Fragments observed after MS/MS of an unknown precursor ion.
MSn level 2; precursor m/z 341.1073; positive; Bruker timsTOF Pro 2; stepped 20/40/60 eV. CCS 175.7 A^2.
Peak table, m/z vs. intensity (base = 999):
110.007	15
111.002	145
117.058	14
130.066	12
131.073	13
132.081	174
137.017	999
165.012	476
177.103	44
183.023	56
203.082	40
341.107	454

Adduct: [M+H]+
Formula: C17H16N4O2S
Groups: amide, benzene ring, imidazole, thiazole
Smiles: NC(=O)C1CCN(C(=O)Cc2cn3ccsc3n2)c2ccccc21
Name: 1-(2-{imidazo[2,1-b][1,3]thiazol-6-yl}acetyl)-1,2,3,4-tetrahydroquinoline-4-carboxamide
